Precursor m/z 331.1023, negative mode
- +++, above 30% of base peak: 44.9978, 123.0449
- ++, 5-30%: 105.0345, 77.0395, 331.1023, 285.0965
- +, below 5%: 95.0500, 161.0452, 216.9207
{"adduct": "[M+HCOO]-", "candidate_formulas": "C10H10N10O (+0.7 ppm), C12H21F3S2 (+1.5 ppm), C9H20ClFN4OS (+3.7 ppm), C13H18O7 (-4.0 ppm); 18 CHNOPSFCl formulas within 5 ppm", "formula": "C13H18O7", "fragments": "285.0965 C13H17O7-; 161.0452 C6H9O5-; 123.0449 C7H7O2-; 105.0345 C7H5O-; 95.0500 C6H7O-; 77.0395 C6H5-; 44.9978 CHO2-", "class": "Organooxygen compounds / Carbohydrates and carbohydrate conjugates", "smiles": "OCc1ccc(OC2OC(CO)C(O)C(O)C2O)cc1", "name": "Gastrodin", "main_family": "Orchidaceae", "instrument": "Orbitrap ID-X, MSn scans merged into one pseudo-MS2", "collision_energy": "merged NCE 15/20/40/60"}
